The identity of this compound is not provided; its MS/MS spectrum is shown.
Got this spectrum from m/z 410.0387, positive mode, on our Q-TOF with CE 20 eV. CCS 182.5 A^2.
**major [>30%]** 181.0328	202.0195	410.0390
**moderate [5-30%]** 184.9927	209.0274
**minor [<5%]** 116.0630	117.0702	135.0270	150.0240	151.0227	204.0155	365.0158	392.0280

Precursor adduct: [M+H]+
State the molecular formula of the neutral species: C19H17Cl2NO3S
Inferred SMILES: O=C(NC1(c2c(Cl)cccc2Cl)CC1)C1CCS(=O)(=O)c2ccccc21
